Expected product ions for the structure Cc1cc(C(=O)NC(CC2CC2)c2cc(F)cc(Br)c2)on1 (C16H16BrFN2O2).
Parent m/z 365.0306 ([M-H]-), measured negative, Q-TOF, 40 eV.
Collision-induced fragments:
mass/charge	I(rel)	annotation
78.919	1.00	Br-
80.051	0.09	C5H6N-
172.941	0.10	C6H3BrF-
200.087	0.04
